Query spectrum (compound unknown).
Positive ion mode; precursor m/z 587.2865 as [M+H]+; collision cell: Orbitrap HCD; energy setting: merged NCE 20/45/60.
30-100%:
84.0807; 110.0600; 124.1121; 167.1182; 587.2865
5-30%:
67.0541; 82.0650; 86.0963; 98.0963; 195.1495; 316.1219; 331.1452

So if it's [M+H]+, the molecule itself is 587.2865 - 1.0073 = 586.2792 Da.
230 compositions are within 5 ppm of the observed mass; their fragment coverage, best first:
C29H34F4N8O +0.1 ppm, 100%
C33H38N4O6 +0.2 ppm, 100%
C31H40F2N4O3S +0.5 ppm, 100%
Rather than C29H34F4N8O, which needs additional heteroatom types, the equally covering C33H38N4O6 is selected (+0.2 ppm, RDBE 17).
Annotated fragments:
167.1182 C9H15N2O+, loss of C24H24N2O5
124.1121 C8H14N+, loss of C25H25N3O6
110.0600 C6H8NO+, loss of C27H31N3O5
84.0807 C5H10N+, loss of C28H29N3O6; tetrahydropyridinium (piperidine type)
67.0541 C5H7+, loss of C28H32N4O6
Explained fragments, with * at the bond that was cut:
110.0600 *C(=O)N1CCC(*)CC1
84.0807 *N1CCCCC1
67.0541 *CCCCC*
Confirmed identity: irinotecan, C33H38N4O6, CCc1c2c(nc3ccc(OC(=O)N4CCC(N5CCCCC5)CC4)cc13)-c1cc3c(c(=O)n1C2)COC(=O)C3(O)CC
What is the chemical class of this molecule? Alkaloids and derivatives > Camptothecins
